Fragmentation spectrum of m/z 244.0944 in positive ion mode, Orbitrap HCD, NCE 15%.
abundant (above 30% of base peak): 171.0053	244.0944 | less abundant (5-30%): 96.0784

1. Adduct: [M+Na]+
2. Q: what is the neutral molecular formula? C12H15NO3
3. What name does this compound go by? 2-(tert-butylcarbamoyl)benzoic acid
4. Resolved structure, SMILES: CC(C)(C)NC(=O)c1ccccc1C(=O)O
